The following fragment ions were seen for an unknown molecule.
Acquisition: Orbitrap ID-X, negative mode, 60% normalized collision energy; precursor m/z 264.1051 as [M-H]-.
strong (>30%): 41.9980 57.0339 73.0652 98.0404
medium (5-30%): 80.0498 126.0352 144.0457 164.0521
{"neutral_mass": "265.1126", "precursor_ion": "C11H16F2NO4-", "fragments": "57.0339 C3H5O-; 41.9980 CNO-", "diagnostic_ions": "41.9980 = cyanate", "formula": "C11H17F2NO4", "rdbe": "3", "groups": "carboxylic acid, carbamate, pyrrolidine", "smiles": "CC(C)(C)OC(=O)N1CC(F)(F)CC1(C)C(=O)O"}
